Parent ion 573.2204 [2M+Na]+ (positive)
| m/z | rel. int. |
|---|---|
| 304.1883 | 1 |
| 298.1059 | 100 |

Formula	C15H17NO4
Precursor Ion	C30H34N2NaO8+
Instrument	Bruker timsTOF Pro 2
Collision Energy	20/40/60 eV combined
Ccs	230.7
